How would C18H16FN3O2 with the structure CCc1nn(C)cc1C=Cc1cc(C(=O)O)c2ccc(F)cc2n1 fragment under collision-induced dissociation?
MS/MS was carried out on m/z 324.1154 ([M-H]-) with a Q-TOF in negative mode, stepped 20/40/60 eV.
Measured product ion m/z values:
{184.057, 34} "C12H7FN-"
{209.053, 77}
{250.081, 30} "C15H9FN3-"
{260.119, 22} "C17H14N3-"
{264.095, 55} "C16H11FN3-"
{265.102, 53}
{280.126, 999} "C17H15FN3-"
{324.118, 23} "C18H15FN3O2-"
Collision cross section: 189.7
